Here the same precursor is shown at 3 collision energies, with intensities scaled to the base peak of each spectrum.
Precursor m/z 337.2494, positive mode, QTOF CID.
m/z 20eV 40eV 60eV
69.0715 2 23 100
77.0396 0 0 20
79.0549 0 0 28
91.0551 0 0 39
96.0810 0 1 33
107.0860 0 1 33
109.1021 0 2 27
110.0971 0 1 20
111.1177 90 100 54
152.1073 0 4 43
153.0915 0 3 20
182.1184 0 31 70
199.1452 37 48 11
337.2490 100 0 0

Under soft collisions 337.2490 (C19H33N2O3+) leads; under hard collisions 69.0715 (C5H9+) leads.
Adduct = [M+H]+
Formula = C19H32N2O3
Smiles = CC1(C(=O)N2CCC(C3OCCC3C(N)=O)CC2)CCCCCC1
